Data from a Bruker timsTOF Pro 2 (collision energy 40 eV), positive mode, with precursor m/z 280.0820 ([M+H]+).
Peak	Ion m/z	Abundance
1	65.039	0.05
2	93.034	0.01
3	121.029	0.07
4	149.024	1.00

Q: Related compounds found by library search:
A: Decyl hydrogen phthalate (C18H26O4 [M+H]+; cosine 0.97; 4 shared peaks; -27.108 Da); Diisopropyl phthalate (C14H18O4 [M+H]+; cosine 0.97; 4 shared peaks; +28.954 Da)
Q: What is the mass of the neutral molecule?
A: 279.0743
Q: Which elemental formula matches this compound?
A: C13H13NO6
Q: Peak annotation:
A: 149.024 C8H5O3+; 121.029 C7H5O2+; 65.039 C5H5+
Q: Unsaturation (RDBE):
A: 8
Q: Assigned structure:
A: O=C(NC1CCOC1C(=O)O)c1cccc2c1OCO2
Q: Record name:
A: rac-(2R,3S)-3-(1,3-dioxaindane-4-amido)oxolane-2-carboxylic acid
